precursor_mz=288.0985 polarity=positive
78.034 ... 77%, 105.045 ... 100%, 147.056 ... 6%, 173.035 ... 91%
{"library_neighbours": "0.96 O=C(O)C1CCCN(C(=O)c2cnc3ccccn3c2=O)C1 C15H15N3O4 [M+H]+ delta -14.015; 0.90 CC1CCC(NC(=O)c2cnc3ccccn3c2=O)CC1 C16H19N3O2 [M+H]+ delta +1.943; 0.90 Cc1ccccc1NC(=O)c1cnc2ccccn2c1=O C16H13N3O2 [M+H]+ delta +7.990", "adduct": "[M+H]+", "candidate_formulas": "C14H13N3O4 (+2.2 ppm), C12H15F2N3OS (+2.9 ppm), C11H20ClF2NOS (-3.5 ppm), C14H14ClN5 (-8.9 ppm), C8H18ClN3O6 (+9.8 ppm); 35 CHNOPSFCl formulas within 10 ppm", "formula": "C14H13N3O4", "rdbe": "10", "smiles": "O=C(O)C1CCCN1C(=O)c1cnc2ccccn2c1=O", "instrument": "Bruker timsTOF Pro 2", "collision_energy": "40 eV", "ccs": "159.0"}
